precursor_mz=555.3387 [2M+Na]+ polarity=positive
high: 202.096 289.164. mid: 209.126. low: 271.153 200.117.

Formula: C13H22N4O2
Fragments: 289.164 C13H22N4NaO2+, 209.126 C9H18N2NaO2+, 202.096 C9H13N3NaO+
Smiles: CN(C)C(=O)CC1(O)CCCN(Cc2cc[nH]n2)C1
Instrument: Bruker timsTOF Pro 2
Collision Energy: 60 eV
Ccs: 226.1
